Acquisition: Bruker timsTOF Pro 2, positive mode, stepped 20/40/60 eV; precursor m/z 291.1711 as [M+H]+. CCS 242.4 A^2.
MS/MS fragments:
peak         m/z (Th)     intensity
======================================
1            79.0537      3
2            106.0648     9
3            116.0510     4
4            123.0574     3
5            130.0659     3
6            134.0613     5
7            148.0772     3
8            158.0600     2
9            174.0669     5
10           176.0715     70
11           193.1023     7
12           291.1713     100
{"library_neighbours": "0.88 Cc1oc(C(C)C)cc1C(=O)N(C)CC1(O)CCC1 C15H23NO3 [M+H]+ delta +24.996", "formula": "C16H22N2O3", "fragments": "176.0715 C10H10NO2+; 134.0613 C8H8NO+; 106.0648 C7H8N+", "smiles": "CC(=O)NCc1ccc(C(=O)NC2COCC2(C)C)cc1"}
